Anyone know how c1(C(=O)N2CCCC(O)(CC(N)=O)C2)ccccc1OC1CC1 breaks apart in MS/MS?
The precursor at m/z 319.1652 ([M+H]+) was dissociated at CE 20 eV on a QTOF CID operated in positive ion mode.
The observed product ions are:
96.081:6[C6H10N+] 115.055:5[C9H7+] 117.070:17[C9H9+] 133.029:15[C8H5O2+] 133.065:21[C9H9O+] 141.103:43[C7H13N2O+] 161.060:100[C10H9O2+] 164.107:6[C10H14NO+] 181.134:24 199.145:52 284.129:9[C17H18NO3+] 301.155:11[C17H21N2O3+] 319.165:44[C17H23N2O4+]
